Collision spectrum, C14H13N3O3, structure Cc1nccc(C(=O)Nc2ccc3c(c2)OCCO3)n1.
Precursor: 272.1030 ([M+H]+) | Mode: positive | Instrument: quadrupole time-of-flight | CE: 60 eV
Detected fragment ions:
M/Z,int,label
77.039,0.115,C6H5+
79.019,0.138,C5H3O+
79.055,0.106,C6H7+
80.013,0.149,
93.046,0.689,C5H5N2+
95.038,0.283,C5H5NO+
104.051,0.123,C7H6N+
107.013,1.000,C6H3O2+
119.059,0.091,
131.063,0.134,
135.043,0.045,
146.073,0.089,
147.054,0.112,
160.087,0.124,
173.035,0.112,
188.082,0.034,
